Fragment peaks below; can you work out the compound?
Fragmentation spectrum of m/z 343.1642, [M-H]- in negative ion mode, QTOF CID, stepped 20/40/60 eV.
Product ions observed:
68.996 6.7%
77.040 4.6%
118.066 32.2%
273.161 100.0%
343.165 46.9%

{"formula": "C17H23F3N2O2", "groups": "alcohol, urea, benzene ring, trifluoromethyl", "smiles": "CC(NC(=O)NC1CCC(CO)CC1)(c1ccccc1)C(F)(F)F"}
